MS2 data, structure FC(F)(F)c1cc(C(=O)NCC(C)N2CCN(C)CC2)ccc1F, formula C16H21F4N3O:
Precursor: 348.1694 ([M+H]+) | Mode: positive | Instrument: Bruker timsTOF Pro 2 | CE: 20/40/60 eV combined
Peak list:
dominant, above 30% of base peak: m/z 191.0125 [C8H3F4O+], 248.0701 [C11H10F4NO+], 348.1699 [C16H22F4N3O+]
intermediate, 5-30%: m/z 101.1077 [C5H13N2+], 163.0173
